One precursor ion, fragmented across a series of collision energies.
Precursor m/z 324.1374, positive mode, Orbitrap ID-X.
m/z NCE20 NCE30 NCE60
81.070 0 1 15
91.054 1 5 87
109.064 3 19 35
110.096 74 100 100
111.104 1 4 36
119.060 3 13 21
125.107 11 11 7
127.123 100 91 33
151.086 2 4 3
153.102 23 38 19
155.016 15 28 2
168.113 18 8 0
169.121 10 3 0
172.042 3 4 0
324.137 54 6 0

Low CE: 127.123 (C7H15N2+) most intense. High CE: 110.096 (C7H12N+) most intense.
How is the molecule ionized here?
[M+H]+
Assigned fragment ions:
169.121 C8H15N3O+, 168.113 C8H14N3O+, 155.016 C7H7O2S+, 153.102 C8H13N2O+, 127.123 C7H15N2+, 125.107 C7H13N2+, 119.060 C7H7N2+, 111.104 C7H13N+
Which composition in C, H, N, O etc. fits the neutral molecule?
C15H21N3O3S
Chemical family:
Benzene and substituted derivatives / Benzenesulfonamides
Output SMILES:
Cc1ccc(S(=O)(=O)NC(=O)NN2CC3CCCC3C2)cc1
Which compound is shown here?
gliclazide
